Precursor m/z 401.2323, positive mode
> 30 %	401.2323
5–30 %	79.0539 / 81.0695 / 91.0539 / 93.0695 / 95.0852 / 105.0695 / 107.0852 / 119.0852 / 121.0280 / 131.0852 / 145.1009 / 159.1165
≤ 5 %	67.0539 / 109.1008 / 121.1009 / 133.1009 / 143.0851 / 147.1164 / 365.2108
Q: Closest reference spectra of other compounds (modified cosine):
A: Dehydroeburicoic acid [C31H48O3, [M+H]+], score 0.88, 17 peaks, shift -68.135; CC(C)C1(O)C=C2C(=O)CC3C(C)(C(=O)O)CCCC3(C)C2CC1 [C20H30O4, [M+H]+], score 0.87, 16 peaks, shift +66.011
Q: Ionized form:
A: [M+H]+
Q: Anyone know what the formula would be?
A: C24H32O5
Q: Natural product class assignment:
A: Terpenoids > Steroids
Q: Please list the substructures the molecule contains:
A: alcohol; epoxide; steroid-type tetracycle
Q: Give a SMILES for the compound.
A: CC12CCC(O)CC1CCC1C2CCC2(C)C(c3ccc(=O)oc3)C(O)C3OC132
Q: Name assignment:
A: Desacetylcinobufagin
Q: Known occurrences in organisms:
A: Bufo bufo, Bufo gargarizans
Q: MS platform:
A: Orbitrap ID-X
Q: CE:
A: NCE 20/45/60 merged
